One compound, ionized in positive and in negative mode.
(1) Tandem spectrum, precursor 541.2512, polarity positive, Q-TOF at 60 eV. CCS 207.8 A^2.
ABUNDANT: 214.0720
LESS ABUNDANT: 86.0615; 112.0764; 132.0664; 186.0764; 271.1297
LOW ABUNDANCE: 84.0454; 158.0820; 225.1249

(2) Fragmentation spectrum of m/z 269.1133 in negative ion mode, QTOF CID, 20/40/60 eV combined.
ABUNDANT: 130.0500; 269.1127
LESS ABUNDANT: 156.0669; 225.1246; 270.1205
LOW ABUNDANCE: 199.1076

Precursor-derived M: 270.1220 from 541.2512 as [2M+H]+, 270.1206 from 269.1133 as [M-H]-.
Formula: C12H18N2O5
Fragments: from the [2M+H]+ precursor, 271.1297 C12H19N2O5+; 214.0720 C9H12NO5+; 186.0764 C8H12NO4+; 132.0664 C5H10NO3+; 112.0764 C6H10NO+
Smiles: CCN1CC(C(=O)N2CCOC(C(=O)O)C2)CC1=O
